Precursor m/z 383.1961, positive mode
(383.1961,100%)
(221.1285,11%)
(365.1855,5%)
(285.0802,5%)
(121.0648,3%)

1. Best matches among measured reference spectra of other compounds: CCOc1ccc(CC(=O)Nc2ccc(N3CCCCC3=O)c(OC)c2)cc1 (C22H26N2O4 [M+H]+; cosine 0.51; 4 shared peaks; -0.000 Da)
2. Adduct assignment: [M+H]+
3. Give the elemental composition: C22H26N2O4
4. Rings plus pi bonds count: 11
5. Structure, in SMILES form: COc1ccc(CCC(=O)Nc2ccc(OC)c(N3CCCCC3=O)c2)cc1
6. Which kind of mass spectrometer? Orbitrap ID-X
7. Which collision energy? NCE 20
